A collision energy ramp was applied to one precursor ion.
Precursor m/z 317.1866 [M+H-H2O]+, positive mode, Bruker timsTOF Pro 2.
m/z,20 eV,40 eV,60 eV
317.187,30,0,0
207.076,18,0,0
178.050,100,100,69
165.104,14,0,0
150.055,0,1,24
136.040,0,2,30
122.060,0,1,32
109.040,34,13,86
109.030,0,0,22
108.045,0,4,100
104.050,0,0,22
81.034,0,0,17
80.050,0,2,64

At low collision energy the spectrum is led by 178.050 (C9H8NO3+); at high energy, 108.045 (C6H6NO+) takes over.
{"fragments": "207.076 C10H11N2O3+; 178.050 C9H8NO3+; 165.104 C9H13N2O+; 150.055 C8H8NO2+; 136.040 C7H6NO2+; 122.060 C7H8NO+; 109.030 C6H5O2+; 108.045 C6H6NO+", "formula": "C18H26N2O4", "name": "5-acetamido-2-hydroxy-N-[2-(1-hydroxycyclopentyl)-2-methylpropyl]benzamide", "smiles": "c1(C(=O)NCC(C)(C)C2(O)CCCC2)cc(NC(C)=O)ccc1O"}
